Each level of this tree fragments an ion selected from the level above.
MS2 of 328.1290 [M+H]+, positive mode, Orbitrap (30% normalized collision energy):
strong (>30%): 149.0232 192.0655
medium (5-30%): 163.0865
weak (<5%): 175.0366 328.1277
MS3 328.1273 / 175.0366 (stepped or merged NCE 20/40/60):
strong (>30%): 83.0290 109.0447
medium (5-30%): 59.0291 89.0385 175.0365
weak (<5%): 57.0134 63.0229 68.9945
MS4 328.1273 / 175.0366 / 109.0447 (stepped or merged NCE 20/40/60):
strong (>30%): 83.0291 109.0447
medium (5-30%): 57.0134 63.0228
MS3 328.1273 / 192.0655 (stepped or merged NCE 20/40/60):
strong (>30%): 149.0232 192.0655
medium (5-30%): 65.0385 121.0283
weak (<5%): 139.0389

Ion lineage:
C17H18N3O4+, minus C9H13O2 gives C8H5N3O2+
C17H18N3O4+, minus C7H8N2O gives C10H10NO3+
- So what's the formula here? C17H17N3O4
- Report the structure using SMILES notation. O=C(NCCn1nc(C2CC2)ccc1=O)c1ccc2c(c1)OCO2
